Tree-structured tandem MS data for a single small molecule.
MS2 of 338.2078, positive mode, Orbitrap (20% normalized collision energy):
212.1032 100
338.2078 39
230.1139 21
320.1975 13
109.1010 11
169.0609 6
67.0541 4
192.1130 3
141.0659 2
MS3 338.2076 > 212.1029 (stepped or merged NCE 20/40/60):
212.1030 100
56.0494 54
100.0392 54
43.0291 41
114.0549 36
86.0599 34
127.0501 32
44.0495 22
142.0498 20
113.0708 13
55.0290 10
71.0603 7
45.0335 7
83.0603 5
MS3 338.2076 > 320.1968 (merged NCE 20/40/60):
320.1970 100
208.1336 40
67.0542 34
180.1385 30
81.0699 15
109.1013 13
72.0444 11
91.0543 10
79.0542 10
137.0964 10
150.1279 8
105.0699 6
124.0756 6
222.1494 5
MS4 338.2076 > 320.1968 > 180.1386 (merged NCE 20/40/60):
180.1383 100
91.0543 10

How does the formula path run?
C17H28N3O4+ -(C8H14O)-> C9H14N3O3+
C17H28N3O4+ -(H2O)-> C17H26N3O3+ -(C6H8N2O2)-> C11H18NO+
Adduct	[M+H]+
Formula	C17H27N3O4
Smiles	CCc1noc(COCC(=O)N2CCOC3(CCCCCC3)C2)n1
